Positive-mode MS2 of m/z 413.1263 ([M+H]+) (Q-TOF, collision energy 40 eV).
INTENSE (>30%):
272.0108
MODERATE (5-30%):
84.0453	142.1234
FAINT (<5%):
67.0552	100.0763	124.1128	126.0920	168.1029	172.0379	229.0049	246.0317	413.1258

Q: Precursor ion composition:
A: C18H20F3N4O2S+
Q: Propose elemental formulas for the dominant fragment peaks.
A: 272.0108 C10H5F3N3OS+, 142.1234 C8H16NO+, 126.0920 C7H12NO+, 84.0453 C4H6NO+
Q: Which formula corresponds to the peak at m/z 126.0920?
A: C7H12NO+
Q: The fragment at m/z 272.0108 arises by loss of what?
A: C8H15NO
Q: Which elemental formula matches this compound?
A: C18H19F3N4O2S
Q: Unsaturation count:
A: 10
Q: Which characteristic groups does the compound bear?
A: urea, benzene ring, morpholine, trifluoromethyl
Q: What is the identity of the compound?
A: 2-cyclopropyl-6-methyl-N-{5-[4-(trifluoromethyl)phenyl]-1,3,4-thiadiazol-2-yl}morpholine-4-carboxamide
Q: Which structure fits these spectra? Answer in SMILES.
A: CC1CN(C(=O)Nc2nnc(-c3ccc(C(F)(F)F)cc3)s2)CC(C2CC2)O1
